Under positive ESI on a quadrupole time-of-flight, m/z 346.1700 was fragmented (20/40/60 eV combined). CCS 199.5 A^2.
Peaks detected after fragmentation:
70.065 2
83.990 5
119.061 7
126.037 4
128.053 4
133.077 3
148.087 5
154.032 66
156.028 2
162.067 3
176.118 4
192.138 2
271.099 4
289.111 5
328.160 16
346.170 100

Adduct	[M+H]+
Formula	C17H23N5OS
Rdbe	9
Smiles	CC(C)c1nc(C(=O)Nc2ccc(N3CCN(C)CC3)cn2)cs1
